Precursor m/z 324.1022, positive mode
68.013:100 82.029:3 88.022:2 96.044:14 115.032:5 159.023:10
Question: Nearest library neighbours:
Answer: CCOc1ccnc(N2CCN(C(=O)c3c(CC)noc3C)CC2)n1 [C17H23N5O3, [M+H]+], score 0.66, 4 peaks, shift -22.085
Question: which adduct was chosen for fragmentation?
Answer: [M+H]+
Question: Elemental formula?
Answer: C14H17N3O4S
Question: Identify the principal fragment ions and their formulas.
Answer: 115.032 C4H7N2S+, 96.044 C5H6NO+
Question: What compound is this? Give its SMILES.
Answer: CCOC(=O)c1sc(NC(=O)c2c(CC)noc2C)nc1C
Question: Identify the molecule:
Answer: ethyl 2-(3-ethyl-5-methyl-1,2-oxazole-4-amido)-4-methyl-1,3-thiazole-5-carboxylate
Question: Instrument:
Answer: Bruker timsTOF Pro 2
Question: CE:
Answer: 60 eV
Question: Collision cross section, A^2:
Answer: 176.8
